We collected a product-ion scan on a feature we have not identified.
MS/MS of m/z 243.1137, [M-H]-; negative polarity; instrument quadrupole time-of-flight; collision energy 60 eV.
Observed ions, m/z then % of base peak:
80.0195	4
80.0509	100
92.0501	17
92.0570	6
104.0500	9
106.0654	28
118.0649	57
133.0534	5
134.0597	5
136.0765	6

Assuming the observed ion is [M-H]-, M is 243.1137 + 1.0073 = 244.1210 Da.
Elemental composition C14H16N2O2 (-0.8 ppm, RDBE 8), picked from 12 formulas within 10 ppm.
Subformula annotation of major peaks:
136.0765 C8H10NO-, loss of C6H5NO
134.0597 C8H8NO-, loss of C6H7NO
133.0534 C8H7NO-, loss of C6H8NO
118.0649 C8H8N-, loss of C6H7NO2
106.0654 C7H8N-, loss of C7H7NO2
104.0500 C7H6N-, loss of C7H9NO2
92.0501 C6H6N-, loss of C8H9NO2
80.0509 C5H6N-, loss of C9H9NO2
Which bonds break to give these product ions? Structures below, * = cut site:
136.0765 *Nc1ccc(CCO)cc1
134.0597 *Nc1ccc(CCO)cc1
133.0534 *Cc1ccc(NC(*)=O)cc1
118.0649 *CCc1ccc(N*)cc1
Assigned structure c1cc(NC(=O)c2cc[nH]c2C)ccc1CCO; molecular formula C14H16N2O2.
